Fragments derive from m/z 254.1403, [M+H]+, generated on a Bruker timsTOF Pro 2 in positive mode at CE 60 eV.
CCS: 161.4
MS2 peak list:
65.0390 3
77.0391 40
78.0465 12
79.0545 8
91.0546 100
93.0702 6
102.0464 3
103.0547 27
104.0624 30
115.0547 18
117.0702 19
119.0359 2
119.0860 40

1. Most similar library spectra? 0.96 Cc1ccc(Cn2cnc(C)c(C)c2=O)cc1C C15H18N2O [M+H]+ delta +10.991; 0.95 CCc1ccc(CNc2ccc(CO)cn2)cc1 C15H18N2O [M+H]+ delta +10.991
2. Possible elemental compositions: C14H15N5 (+1.1 ppm), C11H16FN5O (-3.4 ppm), C10H23NO4S (-6.9 ppm), C8H17F2N5O2 (-7.9 ppm), C8H20ClN5O2 (+9.8 ppm); 11 CHNOPSFCl formulas within 10 ppm
3. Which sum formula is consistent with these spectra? C14H15N5
4. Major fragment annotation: 119.0860 C9H11+; 117.0702 C9H9+; 104.0624 C8H8+; 103.0547 C8H7+; 102.0464 C8H6+; 93.0702 C7H9+; 91.0546 C7H7+; 77.0391 C6H5+
5. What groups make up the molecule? benzene ring, imidazole, pyrimidine
6. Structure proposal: Cc1ccc(C)c(Cn2cnc3c(N)ncnc32)c1
